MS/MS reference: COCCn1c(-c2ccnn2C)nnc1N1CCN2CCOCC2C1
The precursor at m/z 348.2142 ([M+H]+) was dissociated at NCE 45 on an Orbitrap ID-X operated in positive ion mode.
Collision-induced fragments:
No.	m/z (Th)	Int.
1	59.0488	100
2	70.0647	10
3	88.0752	10
4	97.0644	7
5	98.0595	4
6	100.0752	14
7	124.0752	8
8	126.0909	22
9	136.0748	4
10	165.0885	4
11	191.1036	30
12	203.1033	6
13	205.1192	4
14	217.1192	11
15	234.1361	4
16	249.1451	8
17	277.1658	11
18	290.1724	49
19	316.1895	4
20	348.2132	19
